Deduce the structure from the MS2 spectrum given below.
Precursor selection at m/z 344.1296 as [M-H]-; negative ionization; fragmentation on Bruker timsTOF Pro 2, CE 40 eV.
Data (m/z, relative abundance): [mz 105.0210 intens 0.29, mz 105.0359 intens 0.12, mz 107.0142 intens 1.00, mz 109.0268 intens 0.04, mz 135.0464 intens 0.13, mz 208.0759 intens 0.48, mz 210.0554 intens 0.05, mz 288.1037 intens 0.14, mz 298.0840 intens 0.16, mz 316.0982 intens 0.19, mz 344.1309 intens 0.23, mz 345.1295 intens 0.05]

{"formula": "C22H19NO3", "smiles": "O=C(Nc1ccccc1Cc1ccccc1)c1ccc2c(c1)OCCO2", "name": "N-(2-benzylphenyl)-2,3-dihydro-1,4-benzodioxine-6-carboxamide"}
